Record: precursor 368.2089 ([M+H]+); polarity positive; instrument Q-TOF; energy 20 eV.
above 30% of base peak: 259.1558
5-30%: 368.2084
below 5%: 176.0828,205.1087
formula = C20H25N5O2
smiles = Cc1cccnc1OC1CCN(Cc2nc(N)c3c(C)c(C)oc3n2)CC1
name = 5,6-dimethyl-2-({4-[(3-methylpyridin-2-yl)oxy]piperidin-1-yl}methyl)furo[2,3-d]pyrimidin-4-amine
